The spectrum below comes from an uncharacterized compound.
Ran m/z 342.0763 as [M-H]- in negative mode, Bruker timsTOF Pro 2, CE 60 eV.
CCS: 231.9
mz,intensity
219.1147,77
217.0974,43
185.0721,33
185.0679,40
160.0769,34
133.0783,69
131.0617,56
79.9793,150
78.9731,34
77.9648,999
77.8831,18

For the [M-H]- case the neutral comes to 342.0763 + 1.0073 = 343.0836 Da.
Got 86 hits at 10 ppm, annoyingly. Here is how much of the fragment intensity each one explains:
C13H17N3O6S -0.7 ppm, 99%
C15H22NO2PS2 +1.8 ppm, 99%
C14H18FN3O2S2 +3.3 ppm, 99%
Coverage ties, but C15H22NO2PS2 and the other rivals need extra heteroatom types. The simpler C13H17N3O6S is right (-0.7 ppm; RDBE 7).
Fragment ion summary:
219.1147 C12H15N2O2-, loss of CHNO4S
133.0783 C8H9N2-, loss of C5H7NO6S
131.0617 C8H7N2-, loss of C5H9NO6S
79.9793 H2NO2S-, loss of C13H14N2O4
77.9648 NO2S-, loss of C13H16N2O4
The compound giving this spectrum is 2-methoxy-2-methyl-2-[(1-sulfamoyl-2,3-dihydro-1H-indol-6-yl)carbamoyl]acetic acid, C13H17N3O6S, SMILES COC(C)(C(=O)O)C(=O)Nc1ccc2c(c1)N(S(N)(=O)=O)CC2.
